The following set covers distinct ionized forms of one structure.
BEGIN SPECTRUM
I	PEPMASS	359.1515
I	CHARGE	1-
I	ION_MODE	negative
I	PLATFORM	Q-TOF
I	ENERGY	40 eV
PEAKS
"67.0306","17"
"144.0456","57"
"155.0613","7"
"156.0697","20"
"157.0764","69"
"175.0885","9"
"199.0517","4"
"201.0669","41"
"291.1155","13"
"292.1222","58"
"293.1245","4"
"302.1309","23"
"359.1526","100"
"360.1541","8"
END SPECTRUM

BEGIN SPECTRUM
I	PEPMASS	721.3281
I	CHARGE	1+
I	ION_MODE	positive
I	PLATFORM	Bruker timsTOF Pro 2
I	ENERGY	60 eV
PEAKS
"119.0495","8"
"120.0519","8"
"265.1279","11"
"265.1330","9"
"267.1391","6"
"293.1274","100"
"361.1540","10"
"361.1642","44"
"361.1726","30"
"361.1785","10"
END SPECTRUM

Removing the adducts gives 360.1588 from 359.1515 as [M-H]-; 360.1604 from 721.3281 as [2M+H]+.
Formula	C21H20N4O2
Fragments	from the [2M+H]+ precursor, 361.1642 C21H21N4O2+, 293.1274 C18H17N2O2+, 265.1330 C17H17N2O+, 119.0495 C8H7O+
Smiles	CN1CCc2ccc(NC(=O)c3ccc(Cn4ccnc4)cc3)cc2C1=O
